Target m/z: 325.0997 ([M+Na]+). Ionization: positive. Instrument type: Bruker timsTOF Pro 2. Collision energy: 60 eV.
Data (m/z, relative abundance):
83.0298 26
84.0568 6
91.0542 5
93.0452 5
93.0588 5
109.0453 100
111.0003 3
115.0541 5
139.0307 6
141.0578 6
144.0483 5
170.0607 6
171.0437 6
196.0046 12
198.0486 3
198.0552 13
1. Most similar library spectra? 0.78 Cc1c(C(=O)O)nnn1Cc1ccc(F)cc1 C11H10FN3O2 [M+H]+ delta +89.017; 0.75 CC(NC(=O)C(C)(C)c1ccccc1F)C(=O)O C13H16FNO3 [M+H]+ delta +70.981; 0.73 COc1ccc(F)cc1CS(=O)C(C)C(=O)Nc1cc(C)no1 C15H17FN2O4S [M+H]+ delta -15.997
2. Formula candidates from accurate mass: C13H19FN2O3S (+1.4 ppm), C14H12F2N6 (+4.4 ppm), C8H22N4O4S2 (+7.4 ppm); 49 CHNOPSFCl formulas within 10 ppm
3. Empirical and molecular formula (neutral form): C13H19FN2O3S
4. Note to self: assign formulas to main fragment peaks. 196.0046 C6H7NNaO3S+, 109.0453 C7H6F+, 84.0568 C5H8O+
5. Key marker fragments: 109.0453 = fluorobenzyl; 91.0542 = benzyl/tropylium
6. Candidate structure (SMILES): CN(C)C(=O)C(C)(C)NS(=O)(=O)Cc1ccc(F)cc1
